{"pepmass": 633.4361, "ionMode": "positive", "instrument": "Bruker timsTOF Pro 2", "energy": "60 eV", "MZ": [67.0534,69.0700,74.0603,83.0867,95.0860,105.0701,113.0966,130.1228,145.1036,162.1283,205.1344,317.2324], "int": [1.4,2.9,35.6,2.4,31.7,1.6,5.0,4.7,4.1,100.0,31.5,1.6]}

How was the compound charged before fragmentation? [2M+H]+
Write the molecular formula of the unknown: C19H28N2O2
Identify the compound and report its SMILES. c1(C2(CNC(=O)NC3CCOC(C)(C)C3)CC2)ccccc1C
